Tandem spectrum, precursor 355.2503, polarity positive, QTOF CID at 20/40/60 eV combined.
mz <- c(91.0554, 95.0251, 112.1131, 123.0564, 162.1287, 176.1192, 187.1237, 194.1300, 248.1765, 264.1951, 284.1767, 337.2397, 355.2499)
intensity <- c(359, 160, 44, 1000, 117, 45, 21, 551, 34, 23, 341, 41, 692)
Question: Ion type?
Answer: [M+H]+
Question: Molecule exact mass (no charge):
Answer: 354.2420
Question: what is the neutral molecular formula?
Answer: C21H30N4O
Question: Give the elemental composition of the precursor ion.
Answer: C21H31N4O+
Question: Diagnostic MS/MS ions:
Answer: 91.0554 = benzyl/tropylium
Question: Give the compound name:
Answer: 1-benzyl-4-(1-ethyl-1H-imidazole-4-carbonyl)-2,2,5,5-tetramethylpiperazine
Question: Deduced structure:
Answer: CCn1cnc(C(=O)N2CC(C)(C)N(Cc3ccccc3)CC2(C)C)c1
